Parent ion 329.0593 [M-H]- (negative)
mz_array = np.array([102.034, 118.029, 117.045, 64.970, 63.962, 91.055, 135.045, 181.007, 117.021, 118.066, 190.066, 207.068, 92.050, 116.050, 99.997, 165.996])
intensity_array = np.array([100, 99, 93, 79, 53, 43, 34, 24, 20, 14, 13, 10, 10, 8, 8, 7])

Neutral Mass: 330.0674
Formula: C16H14N2O4S
Fragments: 102.034 C7H4N-, 64.970 HO2S-, 63.962 O2S-
Smiles: N#Cc1ccccc1S(=O)(=O)NCCc1cccc(C(=O)O)c1
Instrument: Orbitrap ID-X
Collision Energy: NCE 60
